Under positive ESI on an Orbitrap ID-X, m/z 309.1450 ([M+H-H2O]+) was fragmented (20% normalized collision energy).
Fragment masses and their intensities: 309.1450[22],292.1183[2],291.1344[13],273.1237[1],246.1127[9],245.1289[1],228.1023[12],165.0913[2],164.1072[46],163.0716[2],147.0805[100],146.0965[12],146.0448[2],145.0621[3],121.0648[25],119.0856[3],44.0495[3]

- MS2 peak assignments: 291.1344 C15H19N2O4+; 246.1127 C14H16NO3+; 228.1023 C14H14NO2+; 164.1072 C10H14NO+; 147.0805 C10H11O+; 146.0965 C10H12N+; 121.0648 C8H9O+
- Fragment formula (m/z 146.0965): C10H12N+
- Give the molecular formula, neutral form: C15H22N2O6
- Output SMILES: CC(NC(=O)C(N)CC(O)C(=O)O)C(O)C12CC1CC=CC2=O
